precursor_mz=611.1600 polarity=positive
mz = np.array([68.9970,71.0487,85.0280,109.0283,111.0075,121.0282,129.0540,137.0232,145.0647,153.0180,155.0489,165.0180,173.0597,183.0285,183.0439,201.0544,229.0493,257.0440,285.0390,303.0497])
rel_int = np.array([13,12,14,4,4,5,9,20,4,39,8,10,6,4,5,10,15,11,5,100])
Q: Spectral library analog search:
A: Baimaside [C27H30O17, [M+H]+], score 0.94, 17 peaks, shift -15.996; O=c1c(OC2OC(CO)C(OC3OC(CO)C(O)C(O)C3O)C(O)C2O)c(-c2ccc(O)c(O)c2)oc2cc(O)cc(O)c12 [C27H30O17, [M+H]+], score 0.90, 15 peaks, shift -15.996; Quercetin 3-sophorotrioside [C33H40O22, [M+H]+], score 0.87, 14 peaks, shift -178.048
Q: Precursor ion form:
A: [M+H]+
Q: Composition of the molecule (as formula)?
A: C27H30O16
Q: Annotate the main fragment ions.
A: 303.0497 C15H11O7+; 153.0180 C7H5O4+; 137.0232 C7H5O3+; 85.0280 C4H5O2+; 68.9970 C3HO2+
Q: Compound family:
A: Flavonoids / Flavonoid glycosides
Q: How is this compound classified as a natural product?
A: Shikimates and Phenylpropanoids; Flavonoids
Q: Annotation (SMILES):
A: CC1OC(OCC2OC(Oc3c(-c4ccc(O)c(O)c4)oc4cc(O)cc(O)c4c3=O)C(O)C(O)C2O)C(O)C(O)C1O
Q: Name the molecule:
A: RUTIN
Q: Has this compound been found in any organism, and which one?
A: Hypericum perforatum, Styphnolobium japonicum, Vitis vinifera and 667 more
Q: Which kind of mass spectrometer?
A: Orbitrap ID-X, MSn scans merged into one pseudo-MS2
Q: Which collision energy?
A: merged NCE 15/20/40/60
